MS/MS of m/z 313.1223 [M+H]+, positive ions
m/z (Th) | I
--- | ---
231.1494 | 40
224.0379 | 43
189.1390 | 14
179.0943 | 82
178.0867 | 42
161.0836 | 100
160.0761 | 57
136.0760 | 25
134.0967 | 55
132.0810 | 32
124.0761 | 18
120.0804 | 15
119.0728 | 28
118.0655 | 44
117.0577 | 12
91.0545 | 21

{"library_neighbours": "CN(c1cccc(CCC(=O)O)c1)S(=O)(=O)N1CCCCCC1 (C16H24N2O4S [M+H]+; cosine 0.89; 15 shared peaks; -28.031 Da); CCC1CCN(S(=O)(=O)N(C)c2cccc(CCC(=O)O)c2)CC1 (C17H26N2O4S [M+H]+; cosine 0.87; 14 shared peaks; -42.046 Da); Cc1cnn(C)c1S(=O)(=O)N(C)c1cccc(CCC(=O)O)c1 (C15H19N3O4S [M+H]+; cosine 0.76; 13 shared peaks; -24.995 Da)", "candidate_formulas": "C14H20N2O4S (+2.1 ppm), C14H20F4OS (-6.7 ppm), C14H21ClN4S (-8.1 ppm), C18H12N6 (+8.6 ppm); 50 CHNOPSFCl formulas within 10 ppm", "formula": "C14H20N2O4S", "precursor_ion": "C14H21N2O4S+", "diagnostic_ions": "91.0545 = benzyl/tropylium", "name": "3-{3-[methyl(pyrrolidine-1-sulfonyl)amino]phenyl}propanoic acid", "smiles": "CN(c1cccc(CCC(=O)O)c1)S(=O)(=O)N1CCCC1", "instrument": "Bruker timsTOF Pro 2", "collision_energy": "stepped 20/40/60 eV", "ccs": "162.9"}
